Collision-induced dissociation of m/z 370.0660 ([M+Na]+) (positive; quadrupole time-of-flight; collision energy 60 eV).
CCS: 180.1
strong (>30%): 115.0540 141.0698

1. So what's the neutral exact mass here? 347.0762
2. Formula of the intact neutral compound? C16H17N3O2S2
3. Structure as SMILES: C(CC)Nc1nnc(S(=O)(=O)Cc2cccc3ccccc23)s1
